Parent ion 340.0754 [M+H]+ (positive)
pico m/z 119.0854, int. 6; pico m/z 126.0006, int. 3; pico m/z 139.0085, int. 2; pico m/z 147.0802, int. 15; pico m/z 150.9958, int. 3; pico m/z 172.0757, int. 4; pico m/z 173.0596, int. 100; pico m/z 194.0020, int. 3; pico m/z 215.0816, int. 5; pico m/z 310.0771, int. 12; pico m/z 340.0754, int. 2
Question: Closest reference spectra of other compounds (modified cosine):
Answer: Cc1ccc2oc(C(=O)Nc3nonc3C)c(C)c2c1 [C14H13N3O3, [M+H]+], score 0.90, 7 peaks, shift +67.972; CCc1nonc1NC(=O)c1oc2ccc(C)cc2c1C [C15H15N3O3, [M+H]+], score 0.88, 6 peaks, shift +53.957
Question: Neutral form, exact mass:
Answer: 339.0678
Question: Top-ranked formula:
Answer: C17H13N3O3S
Question: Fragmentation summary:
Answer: 173.0596 C11H9O2+; 172.0757 C11H10NO+; 147.0802 C10H11O+; 119.0854 C9H11+
Question: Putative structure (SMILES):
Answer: Cc1ccc2c(C)c(C(=O)Nc3nonc3-c3cccs3)oc2c1
Question: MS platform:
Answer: Orbitrap ID-X
Question: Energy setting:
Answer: NCE 30
